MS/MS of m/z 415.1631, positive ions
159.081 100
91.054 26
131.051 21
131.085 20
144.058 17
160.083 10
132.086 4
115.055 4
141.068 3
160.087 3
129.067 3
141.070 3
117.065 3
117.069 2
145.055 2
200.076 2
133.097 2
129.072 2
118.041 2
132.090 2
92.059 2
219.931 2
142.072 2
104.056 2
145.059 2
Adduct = [M+Na]+
Formula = C23H24N2O4
Smiles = Cc1c(C(C)NC(=O)COc2ccc(N3CCCC3=O)cc2)oc2ccccc12
Name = N-[(1S)-1-(3-methyl-1-benzofuran-2-yl)ethyl]-2-[4-(2-oxopyrrolidin-1-yl)phenoxy]acetamide
Instrument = Bruker timsTOF Pro 2
Collision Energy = 60 eV
Ccs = 184.7
